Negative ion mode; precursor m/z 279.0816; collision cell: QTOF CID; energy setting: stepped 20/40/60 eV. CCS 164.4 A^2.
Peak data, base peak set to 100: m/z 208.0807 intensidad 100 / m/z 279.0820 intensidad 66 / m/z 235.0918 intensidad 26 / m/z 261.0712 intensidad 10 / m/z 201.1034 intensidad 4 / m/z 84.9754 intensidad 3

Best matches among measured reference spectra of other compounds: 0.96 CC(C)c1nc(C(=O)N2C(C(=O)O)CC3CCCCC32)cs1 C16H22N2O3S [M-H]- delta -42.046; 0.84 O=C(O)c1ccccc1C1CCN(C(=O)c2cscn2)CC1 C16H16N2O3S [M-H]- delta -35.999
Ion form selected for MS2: [M-H]-
Candidate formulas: C7H15F3N2O6 (+2.3 ppm), C13H16N2O3S (+2.5 ppm), C9H15F2N4O2P (-4.3 ppm), C11H13FN6S (-6.3 ppm), C8H16F4N2O2S (+7.2 ppm); 34 CHNOPSFCl formulas within 10 ppm
What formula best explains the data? C13H16N2O3S
Can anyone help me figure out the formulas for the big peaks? 261.0712 C13H13N2O2S-, 235.0918 C12H15N2OS-, 208.0807 C11H14NOS-
Loss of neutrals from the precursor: H2O (water) to 261.0712, CO2 (carbon dioxide) to 235.0918
Annotation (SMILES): O=C(O)C1CC2CCCCC2N1C(=O)c1cscn1
